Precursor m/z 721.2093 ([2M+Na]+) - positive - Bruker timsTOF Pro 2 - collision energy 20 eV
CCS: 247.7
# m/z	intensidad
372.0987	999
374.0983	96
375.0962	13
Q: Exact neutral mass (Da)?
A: 349.1096
Q: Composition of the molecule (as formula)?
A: C16H19N3O4S
